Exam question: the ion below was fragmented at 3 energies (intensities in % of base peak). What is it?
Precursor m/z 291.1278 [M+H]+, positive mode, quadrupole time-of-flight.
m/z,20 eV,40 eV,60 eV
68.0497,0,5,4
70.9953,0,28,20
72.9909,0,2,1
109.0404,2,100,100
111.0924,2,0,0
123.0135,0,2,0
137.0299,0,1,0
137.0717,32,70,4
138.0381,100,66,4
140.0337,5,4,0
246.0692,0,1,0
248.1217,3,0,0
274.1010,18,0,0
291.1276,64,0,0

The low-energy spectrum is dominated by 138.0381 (C7H8NS+), the high-energy spectrum by 109.0404 (C5H5N2O+).
1. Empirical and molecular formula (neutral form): C14H18N4OS
2. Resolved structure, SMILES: CCn1nc(C)cc1C(=O)NCc1csc(C2CC2)n1
